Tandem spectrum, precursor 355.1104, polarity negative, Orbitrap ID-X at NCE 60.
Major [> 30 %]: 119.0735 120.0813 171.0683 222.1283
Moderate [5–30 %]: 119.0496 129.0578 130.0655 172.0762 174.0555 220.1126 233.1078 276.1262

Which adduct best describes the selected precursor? [M-H]-. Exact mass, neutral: 356.1195. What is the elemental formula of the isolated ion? C19H19N2O3S-. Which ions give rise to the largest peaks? 171.0683 C11H9NO-, 120.0813 C8H10N-, 119.0735 C8H9N-. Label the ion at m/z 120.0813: C8H10N-. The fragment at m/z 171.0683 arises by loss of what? C8H10NO2S. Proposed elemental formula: C19H20N2O3S. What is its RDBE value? 11. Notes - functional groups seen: aniline nitrogen, sulfonamide, benzene ring. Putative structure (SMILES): Cc1cc(C)cc(NS(=O)(=O)c2ccc(-c3c(C)noc3C)cc2)c1. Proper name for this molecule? 4-(3,5-DIMETHYL-1,2-OXAZOL-4-YL)-N-(3,5-DIMETHYLPHENYL)BENZENE-1-SULFONAMIDE.
